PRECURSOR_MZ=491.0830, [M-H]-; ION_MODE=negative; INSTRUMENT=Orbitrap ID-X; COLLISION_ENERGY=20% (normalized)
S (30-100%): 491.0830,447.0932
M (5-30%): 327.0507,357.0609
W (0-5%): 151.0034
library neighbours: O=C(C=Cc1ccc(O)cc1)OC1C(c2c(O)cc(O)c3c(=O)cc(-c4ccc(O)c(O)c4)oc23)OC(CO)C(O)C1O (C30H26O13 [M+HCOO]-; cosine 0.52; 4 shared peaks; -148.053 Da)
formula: C22H20O13
fragments: 447.0932 C21H19O11-; 357.0609 C18H13O8-; 327.0507 C17H11O7-; 151.0034 C7H3O4-
class: Benzenoids / Anthracenes
smiles: OC1C(CO)OC(c2c(O)c(O)c3c(c2O)C(=O)c2c(cc(O)c(C(=O)O)c2C)C3=O)C(O)C1O
name: Carminic acid
